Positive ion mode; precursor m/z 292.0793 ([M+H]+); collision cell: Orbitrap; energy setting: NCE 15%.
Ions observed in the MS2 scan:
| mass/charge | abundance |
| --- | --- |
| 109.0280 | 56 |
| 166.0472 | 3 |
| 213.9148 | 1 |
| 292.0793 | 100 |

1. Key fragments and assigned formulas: 166.0472 C6H7F3NO+, 109.0280 C6H5O2+
2. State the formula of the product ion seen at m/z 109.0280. C6H5O2+
3. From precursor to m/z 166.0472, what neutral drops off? C6H6O3
4. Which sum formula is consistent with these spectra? C12H12F3NO4
5. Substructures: carboxylic acid, amide, pyrrolidine, furan, trifluoromethyl
6. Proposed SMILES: Cc1ccc(C(=O)N2CCC(C(=O)O)(C(F)(F)F)C2)o1
